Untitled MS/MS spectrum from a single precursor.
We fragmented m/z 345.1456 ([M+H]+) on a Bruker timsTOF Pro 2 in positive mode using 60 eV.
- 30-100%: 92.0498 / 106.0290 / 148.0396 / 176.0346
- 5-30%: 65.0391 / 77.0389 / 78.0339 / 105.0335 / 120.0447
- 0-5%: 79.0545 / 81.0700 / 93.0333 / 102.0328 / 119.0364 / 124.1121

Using [M+H]+, the arithmetic 345.1456 - 1.0073 gives 344.1383 Da for M.
Filtering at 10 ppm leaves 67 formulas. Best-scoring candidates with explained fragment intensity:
C11H20N8O3S +1.2 ppm, 100%
C18H20N2O5 +3.2 ppm, 100%
C16H17FN6O2 -4.0 ppm, 100%
Candidate C18H20N2O5 preferred (+3.2 ppm, RDBE 10); candidates such as C11H20N8O3S achieve the same coverage only with more heteroatom kinds.
The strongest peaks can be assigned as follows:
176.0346 C9H6NO3+, loss of C9H15NO2
148.0396 C8H6NO2+, loss of C10H15NO3
120.0447 C7H6NO+, loss of C11H15NO4
106.0290 C6H4NO+, loss of C12H17NO4
105.0335 C7H5O+, loss of C11H16N2O4; benzoyl
92.0498 C6H6N+, loss of C12H15NO5
78.0339 C5H4N+, loss of C13H17NO5
For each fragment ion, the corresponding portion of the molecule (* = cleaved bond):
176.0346 *C(=O)c1ccc2c(c1)OCC(=O)N2
148.0396 *c1ccc2c(c1)OCC(=O)N2
Record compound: 1-(3-oxo-3,4-dihydro-2H-1,4-benzoxazine-7-carbonyl)-octahydro-1H-indole-2-carboxylic acid [C18H20N2O5] N1(C(=O)c2ccc3c(c2)OCC(=O)N3)C(C(=O)O)CC2CCCCC21
